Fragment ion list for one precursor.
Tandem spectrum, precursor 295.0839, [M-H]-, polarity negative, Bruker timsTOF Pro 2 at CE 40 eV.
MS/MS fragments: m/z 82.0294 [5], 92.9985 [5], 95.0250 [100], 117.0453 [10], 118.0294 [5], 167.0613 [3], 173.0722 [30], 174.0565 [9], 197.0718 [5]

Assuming [M-H]-, subtracting the adduct gives 295.0839 + 1.0073 = 296.0912 Da for the neutral.
For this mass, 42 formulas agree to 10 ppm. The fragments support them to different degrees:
C15H12N4O3 +0.8 ppm, 100%
C12H13FN4O4 -3.1 ppm, 100%
C10H13ClN8O +3.7 ppm, 100%
C9H13N8O2P +4.3 ppm, 100%
Rather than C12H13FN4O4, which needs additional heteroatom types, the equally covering C15H12N4O3 is selected (+0.8 ppm, RDBE 12).
Fragment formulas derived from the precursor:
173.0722 C10H9N2O-, loss of C5H2N2O2
118.0294 C7H4NO-, loss of C8H7N3O2
95.0250 C4H3N2O-, loss of C11H8N2O2
82.0294 C4H4NO-, loss of C11H7N3O2
Fragment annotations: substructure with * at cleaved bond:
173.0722 *Nc1cccc(-c2ncc(C)o2)c1
118.0294 *C(=O)Nc1cccc(*)c1
95.0250 *c1ccc(=O)[nH]n1
82.0294 *c1ncc(C)o1
It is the C15H12N4O3 compound drawn as Cc1cnc(-c2cccc(NC(=O)c3ccc(=O)[nH]n3)c2)o1.
